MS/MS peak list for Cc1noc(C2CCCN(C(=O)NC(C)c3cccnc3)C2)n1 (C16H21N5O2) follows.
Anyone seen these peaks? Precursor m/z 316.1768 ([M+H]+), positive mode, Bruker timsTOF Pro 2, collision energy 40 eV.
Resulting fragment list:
82.066 7 C5H8N+
83.025 18 C3H3N2O+
84.082 9 C5H10N+
95.050 7 C6H7O+
106.066 100 C7H8N+
110.061 8 C6H8NO+
139.087 42 C7H11N2O+
149.071 57 C8H9N2O+
151.087 12 C8H11N2O+
165.067 6 C8H9N2O2+
168.114 13 C8H14N3O+
194.093 38 C9H12N3O2+
Ion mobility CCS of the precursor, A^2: 170.9
